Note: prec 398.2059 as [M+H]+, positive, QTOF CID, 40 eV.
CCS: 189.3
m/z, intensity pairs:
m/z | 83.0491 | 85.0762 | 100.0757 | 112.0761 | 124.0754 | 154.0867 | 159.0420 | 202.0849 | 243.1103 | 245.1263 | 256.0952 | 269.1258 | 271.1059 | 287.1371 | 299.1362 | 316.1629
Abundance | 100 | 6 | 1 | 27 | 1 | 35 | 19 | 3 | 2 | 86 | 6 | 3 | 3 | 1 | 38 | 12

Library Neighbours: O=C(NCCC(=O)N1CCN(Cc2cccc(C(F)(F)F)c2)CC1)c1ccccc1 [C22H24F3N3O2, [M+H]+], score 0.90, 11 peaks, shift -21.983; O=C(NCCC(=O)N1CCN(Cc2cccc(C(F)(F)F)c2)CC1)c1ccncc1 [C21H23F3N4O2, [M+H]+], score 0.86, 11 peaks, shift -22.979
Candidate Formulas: C20H26F3N3O2 (+2.3 ppm), C22H33ClFNS (-5.0 ppm), C19H34ClF2NOS (-7.9 ppm), C12H25F6N7O (-9.7 ppm); 73 CHNOPSFCl formulas within 10 ppm
Formula: C20H26F3N3O2
Fragments: 316.1629 C15H21F3N3O+, 299.1362 C15H18F3N2O+, 245.1263 C12H16F3N2+, 159.0420 C8H6F3+, 154.0867 C8H12NO2+, 112.0761 C6H10NO+, 85.0762 C4H9N2+, 83.0491 C5H7O+
Rdbe: 8
Smiles: FC(F)(F)c1ccc(CN2CCN(C(=O)CCNC(=O)C3CC3C)CC2)cc1
